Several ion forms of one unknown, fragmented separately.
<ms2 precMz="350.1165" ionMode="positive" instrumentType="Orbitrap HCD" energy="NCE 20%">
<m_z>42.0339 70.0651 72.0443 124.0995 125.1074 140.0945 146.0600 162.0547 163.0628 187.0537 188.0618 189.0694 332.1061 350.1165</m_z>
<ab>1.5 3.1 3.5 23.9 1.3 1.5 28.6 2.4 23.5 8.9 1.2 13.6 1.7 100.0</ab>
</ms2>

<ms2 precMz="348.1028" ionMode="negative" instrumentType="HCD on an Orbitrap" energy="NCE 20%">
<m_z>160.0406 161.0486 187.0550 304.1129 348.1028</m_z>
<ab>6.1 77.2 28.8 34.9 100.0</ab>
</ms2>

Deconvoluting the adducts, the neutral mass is 349.1092 from 350.1165 as [M+H]+; 349.1101 from 348.1028 as [M-H]-.
- Molecular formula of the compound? C16H19N3O4S
- What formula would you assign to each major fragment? from the [M+H]+ precursor, 189.0694 C7H13N2O2S+, 187.0537 C7H11N2O2S+, 163.0628 C9H9NO2+, 146.0600 C9H8NO+, 124.0995 C7H12N2+
- Putative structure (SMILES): CCn1nc(C)c(S(=O)(=O)N2CCc3cc(C(=O)O)ccc32)c1C
